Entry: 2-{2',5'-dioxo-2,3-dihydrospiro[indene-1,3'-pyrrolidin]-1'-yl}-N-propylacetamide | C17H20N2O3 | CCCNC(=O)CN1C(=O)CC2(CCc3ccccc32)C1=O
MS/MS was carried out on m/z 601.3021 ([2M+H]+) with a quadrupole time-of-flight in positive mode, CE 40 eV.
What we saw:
# major [above 30% of base peak]
301.156 [C17H21N2O3+]
# moderate [5-30%]
157.065 [C11H9O+], 186.093, 214.087 [C13H12NO2+], 242.082 [C14H12NO3+]
# minor [below 5%]
241.098 [C14H13N2O2+], 283.145 [C17H19N2O2+]
